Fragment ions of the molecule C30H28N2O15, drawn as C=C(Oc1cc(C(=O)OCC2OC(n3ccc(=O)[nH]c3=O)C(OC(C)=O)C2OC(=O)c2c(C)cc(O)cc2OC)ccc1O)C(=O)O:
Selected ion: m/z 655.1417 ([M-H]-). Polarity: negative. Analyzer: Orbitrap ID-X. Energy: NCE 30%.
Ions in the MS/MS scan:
111.0199 <0.58> [C4H3N2O2-]
137.0607 <0.13> [C8H9O2-]
164.0352 <0.22>
179.0346 <1.00> [C9H7O4-]
181.0502 <0.31> [C9H9O4-]
182.0453 <0.09> [C8H8NO4-]
205.0134 <0.31> [C10H5O5-]
344.0746 <0.06>
